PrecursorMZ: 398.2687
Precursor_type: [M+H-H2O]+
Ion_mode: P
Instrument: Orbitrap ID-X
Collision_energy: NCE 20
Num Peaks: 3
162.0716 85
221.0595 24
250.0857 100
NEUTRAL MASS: 415.2723
CANDIDATE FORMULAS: C23H39F2NOS (-0.1 ppm), C25H37NO4 (-0.7 ppm), C17H39ClFN5O3 (-1.3 ppm), C18H34FN7O3 (+3.1 ppm); 17 CHNOPSFCl formulas within 5 ppm
FORMULA: C25H37NO4
CLASS: Benzyl alcohols
SMILES: OCc1cc(C(O)CNCCCCCCOCCCCc2ccccc2)ccc1O
NAME: salmeterol
